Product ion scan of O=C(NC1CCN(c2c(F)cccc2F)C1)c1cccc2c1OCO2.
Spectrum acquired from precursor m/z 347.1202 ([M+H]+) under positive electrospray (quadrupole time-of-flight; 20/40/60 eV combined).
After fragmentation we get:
Big peaks [30-100%]: 149.0242; 347.1220. Mid-size peaks [5-30%]: 182.0785; 140.0314. Small peaks [0-5%]: 121.0290; 142.0469.
CCS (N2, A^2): 176.3
